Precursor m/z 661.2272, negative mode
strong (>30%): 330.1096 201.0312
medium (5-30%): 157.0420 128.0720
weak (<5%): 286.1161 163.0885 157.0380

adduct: [2M-H]-
formula: C16H17N3O5
precursor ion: C32H33N6O10-
fragments: 330.1096 C16H16N3O5-, 201.0312 C10H5N2O3-, 157.0420 C9H5N2O-, 128.0720 C6H10NO2-
groups: carboxylic acid, amide, benzene ring, pyrrolidine, pyrimidine
smiles: CC1(C(=O)O)CCN(C(=O)Cn2c(=O)[nH]c3ccccc3c2=O)C1
instrument: Bruker timsTOF Pro 2
collision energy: stepped 20/40/60 eV
ccs: 285.8
